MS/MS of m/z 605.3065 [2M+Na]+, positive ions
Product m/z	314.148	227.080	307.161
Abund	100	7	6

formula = C15H21N3O3
smiles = c1(C#N)ccc(CN2CCCC(O)(CC(=O)N(C)C)C2)o1
name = 2-{1-[(5-cyanofuran-2-yl)methyl]-3-hydroxypiperidin-3-yl}-N,N-dimethylacetamide
instrument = Bruker timsTOF Pro 2
collision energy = 60 eV
ccs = 232.8
